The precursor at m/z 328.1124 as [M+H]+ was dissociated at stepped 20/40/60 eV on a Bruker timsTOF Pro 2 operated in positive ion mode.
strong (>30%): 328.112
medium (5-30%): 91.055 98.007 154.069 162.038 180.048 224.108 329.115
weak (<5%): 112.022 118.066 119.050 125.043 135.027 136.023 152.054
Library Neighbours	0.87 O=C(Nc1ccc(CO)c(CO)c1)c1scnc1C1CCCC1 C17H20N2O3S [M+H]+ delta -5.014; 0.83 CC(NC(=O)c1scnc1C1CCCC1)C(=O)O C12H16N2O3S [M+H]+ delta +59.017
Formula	C17H17N3O2S
Fragments	180.048 C9H10NOS+, 162.038 C9H8NS+, 154.069 C8H12NS+
Groups	amide, lactam, benzene ring, thiazole
Smiles	O=C1NCc2ccc(NC(=O)c3scnc3C3CCCC3)cc21
